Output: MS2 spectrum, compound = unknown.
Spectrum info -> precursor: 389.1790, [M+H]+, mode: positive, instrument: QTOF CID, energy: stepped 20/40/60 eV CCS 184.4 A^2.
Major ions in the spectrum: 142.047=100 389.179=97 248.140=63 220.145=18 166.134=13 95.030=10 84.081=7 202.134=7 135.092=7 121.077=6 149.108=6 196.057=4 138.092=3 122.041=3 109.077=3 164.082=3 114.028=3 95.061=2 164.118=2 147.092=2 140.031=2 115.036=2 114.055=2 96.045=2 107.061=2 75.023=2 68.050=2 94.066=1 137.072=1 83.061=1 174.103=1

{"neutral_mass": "388.1711", "precursor_ion": "C20H23F2N4O2+", "fragments": "248.140 C13H18N3O2+; 220.145 C12H18N3O+; 142.047 C7H6F2N+", "formula": "C20H22F2N4O2", "rdbe": "11", "smiles": "Cc1n[nH]cc1C1CCN(C(=O)C2CC(=O)N(c3ccc(F)cc3F)C2)CC1"}
